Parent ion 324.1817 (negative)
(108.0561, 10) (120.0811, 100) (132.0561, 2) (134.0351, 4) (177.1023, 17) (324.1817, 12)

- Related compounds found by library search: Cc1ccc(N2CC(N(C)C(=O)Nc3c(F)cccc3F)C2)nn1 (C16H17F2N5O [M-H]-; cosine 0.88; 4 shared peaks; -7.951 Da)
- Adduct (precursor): [M-H]-
- State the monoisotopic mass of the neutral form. 325.1903
- What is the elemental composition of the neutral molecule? C18H23N5O
- Note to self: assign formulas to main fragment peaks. 177.1023 C10H13N2O-, 120.0811 C8H10N-, 108.0561 C5H6N3-
- Note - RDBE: 10
- Resolved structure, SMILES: Cc1cc(C)cc(NC(=O)N(C)C2CN(c3ccc(C)nn3)C2)c1
- Which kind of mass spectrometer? Orbitrap ID-X
- CE: 30% (normalized)
